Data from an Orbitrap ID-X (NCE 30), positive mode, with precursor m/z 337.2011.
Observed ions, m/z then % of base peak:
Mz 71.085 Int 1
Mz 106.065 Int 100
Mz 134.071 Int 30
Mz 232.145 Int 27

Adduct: [M+H]+
Formula: C20H24N4O
Smiles: CCC(CC)C(=O)Nc1nc2ccccc2n1CCc1ccccn1
Name: 2-ethyl-N-{1-[2-(pyridin-2-yl)ethyl]-1H-1,3-benzodiazol-2-yl}butanamide
